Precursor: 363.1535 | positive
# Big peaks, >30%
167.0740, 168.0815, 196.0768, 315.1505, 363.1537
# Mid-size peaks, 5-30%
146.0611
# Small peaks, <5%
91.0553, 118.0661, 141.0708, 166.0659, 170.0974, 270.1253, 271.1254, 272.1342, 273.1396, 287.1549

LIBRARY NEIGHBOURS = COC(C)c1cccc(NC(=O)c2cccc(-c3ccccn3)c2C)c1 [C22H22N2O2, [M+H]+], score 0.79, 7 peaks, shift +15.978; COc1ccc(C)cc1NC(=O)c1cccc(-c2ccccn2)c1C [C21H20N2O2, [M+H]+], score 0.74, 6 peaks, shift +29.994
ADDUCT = [M+H]+
FORMULA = C22H22N2OS
SMILES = CSCc1cccc(NC(=O)c2cccc(-c3ccccn3)c2C)c1C
INSTRUMENT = Bruker timsTOF Pro 2
COLLISION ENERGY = 20/40/60 eV combined
CCS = 179.9
